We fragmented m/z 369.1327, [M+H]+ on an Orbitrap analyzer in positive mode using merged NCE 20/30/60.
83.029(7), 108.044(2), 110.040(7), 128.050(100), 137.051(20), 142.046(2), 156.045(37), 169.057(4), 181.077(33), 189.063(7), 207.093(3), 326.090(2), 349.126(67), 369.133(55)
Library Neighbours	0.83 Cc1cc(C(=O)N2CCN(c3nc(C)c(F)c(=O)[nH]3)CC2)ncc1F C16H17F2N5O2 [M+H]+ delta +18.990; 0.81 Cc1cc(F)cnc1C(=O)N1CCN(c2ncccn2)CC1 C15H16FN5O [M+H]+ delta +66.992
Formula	C17H16F4N4O
Smiles	Cc1cnc(C(=O)N2CCN(c3ccc(C(F)(F)F)cn3)CC2)c(F)c1
